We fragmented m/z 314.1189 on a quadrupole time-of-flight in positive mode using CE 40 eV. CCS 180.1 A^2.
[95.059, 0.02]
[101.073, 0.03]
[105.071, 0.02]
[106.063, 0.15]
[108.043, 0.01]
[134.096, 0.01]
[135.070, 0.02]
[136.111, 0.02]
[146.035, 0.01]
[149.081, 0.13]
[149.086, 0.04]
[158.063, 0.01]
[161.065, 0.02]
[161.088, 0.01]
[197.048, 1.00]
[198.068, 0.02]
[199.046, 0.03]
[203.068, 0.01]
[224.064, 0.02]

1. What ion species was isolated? [M+Na]+
2. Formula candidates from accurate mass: C16H21NO2S (+1.3 ppm), C8H17F4N5O2 (-7.4 ppm), C13H23Cl2N3 (+9.5 ppm), C10H21ClF3N3O (-9.8 ppm); 21 CHNOPSFCl formulas within 10 ppm
3. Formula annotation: C16H21NO2S
4. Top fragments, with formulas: 197.048 C7H12NNaO2S+, 149.086 C6H15NOS+, 149.081 C7H12NNaO+, 106.063 C5H9NNa+
5. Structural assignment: O=C(CS(=O)CC=Cc1ccccc1)NC1CCCC1
